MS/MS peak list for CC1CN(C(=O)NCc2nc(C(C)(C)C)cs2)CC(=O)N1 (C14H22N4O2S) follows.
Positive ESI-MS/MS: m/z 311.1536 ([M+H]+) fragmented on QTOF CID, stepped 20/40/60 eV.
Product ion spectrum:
* 77.0391(4)
* 93.0706(6)
* 99.0271(17)
* 113.0428(18)
* 113.0720(12) (C5H9N2O+)
* 115.0875(5) (C5H11N2O+)
* 139.0458(5) (C7H9NS+)
* 154.0695(81) (C8H12NS+)
* 156.0649(5)
* 197.0750(100) (C9H13N2OS+)
* 199.0719(6)
* 311.1540(27) (C14H23N4O2S+)
Ion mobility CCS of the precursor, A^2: 177.3
